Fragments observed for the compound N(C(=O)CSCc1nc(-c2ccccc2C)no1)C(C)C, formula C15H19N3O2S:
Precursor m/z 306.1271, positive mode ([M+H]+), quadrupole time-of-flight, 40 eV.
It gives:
peaks:
  72.081: 16  # C4H10N+
  86.990: 2  # C3H3OS+
  91.054: 2  # C7H7+
  104.017: 100  # C3H6NOS+
  116.050: 5
  118.066: 4
  133.076: 10  # C8H9N2+
  146.064: 31  # C6H12NOS+
CCS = 172.5
